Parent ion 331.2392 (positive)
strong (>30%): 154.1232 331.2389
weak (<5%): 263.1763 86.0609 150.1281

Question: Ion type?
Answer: [M+H]+
Question: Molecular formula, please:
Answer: C20H30N2O2
Question: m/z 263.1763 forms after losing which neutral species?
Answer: C5H8
Question: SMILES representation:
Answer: Cc1cc(C)cc(CCNC(=O)C2COCCN2C2CCCC2)c1
Question: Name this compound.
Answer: 4-cyclopentyl-N-[2-(3,5-dimethylphenyl)ethyl]morpholine-3-carboxamide
Question: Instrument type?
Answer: Bruker timsTOF Pro 2
Question: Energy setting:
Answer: 20 eV
Question: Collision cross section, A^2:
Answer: 182.1
